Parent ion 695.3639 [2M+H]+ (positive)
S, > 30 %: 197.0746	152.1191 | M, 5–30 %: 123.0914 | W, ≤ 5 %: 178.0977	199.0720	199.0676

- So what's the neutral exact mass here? 347.1780
- Neutral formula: C17H25N5OS
- Formula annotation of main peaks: 197.0746 C9H13N2OS+; 178.0977 C9H12N3O+; 152.1191 C8H14N3+; 123.0914 C7H11N2+
- Please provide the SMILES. Cc1nc(CC(C)C)c(NC(=O)N2CCC(c3c[nH]cn3)CC2)s1
- Instrument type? Bruker timsTOF Pro 2
- Energy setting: 60 eV
- CCS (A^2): 268.1
